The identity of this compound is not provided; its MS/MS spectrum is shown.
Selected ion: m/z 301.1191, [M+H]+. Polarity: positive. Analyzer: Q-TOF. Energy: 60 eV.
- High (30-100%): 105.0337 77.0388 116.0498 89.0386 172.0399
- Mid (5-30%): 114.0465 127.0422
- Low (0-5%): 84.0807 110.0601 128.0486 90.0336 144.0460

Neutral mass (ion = [M+H]+): 301.1191 - 1.0073 = 300.1118 Da.
Within 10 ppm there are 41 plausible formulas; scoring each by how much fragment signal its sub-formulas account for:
C9H16N8O2S +0.4 ppm, 100%
C17H12N6 -1.7 ppm, 90%
C16H16N2O4 +2.7 ppm, 100%
C14H13FN6O -5.5 ppm, 100%
C9H13FN8O3 +7.9 ppm, 100%
Candidate C16H16N2O4 preferred (+2.7 ppm, RDBE 10); candidates such as C9H16N8O2S achieve the same coverage only with more heteroatom kinds.
Given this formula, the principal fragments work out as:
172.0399 C10H6NO2+, loss of C6H11NO2
127.0422 C9H5N+, loss of C7H12NO4
116.0498 C8H6N+, loss of C8H11NO4
84.0807 C5H10N+, loss of C11H7NO4; tetrahydropyridinium (piperidine type)
77.0388 C6H5+, loss of C10H12N2O4; phenyl
Best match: 1-(5-phenyl-1,2-oxazole-3-carbonyl)piperidine-2-carboxylic acid (C16H16N2O4), SMILES O=C(O)C1CCCCN1C(=O)c1cc(-c2ccccc2)on1
Note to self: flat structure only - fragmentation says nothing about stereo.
